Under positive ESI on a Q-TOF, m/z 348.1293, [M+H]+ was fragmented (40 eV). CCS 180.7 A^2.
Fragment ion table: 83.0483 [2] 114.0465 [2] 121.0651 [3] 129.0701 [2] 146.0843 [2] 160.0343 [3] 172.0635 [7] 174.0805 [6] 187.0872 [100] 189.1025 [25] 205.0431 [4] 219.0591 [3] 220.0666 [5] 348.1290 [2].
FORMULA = C16H18FN5OS
SMILES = COc1ccc(-n2ccnc2SCc2ncnn2CCF)c(C)c1
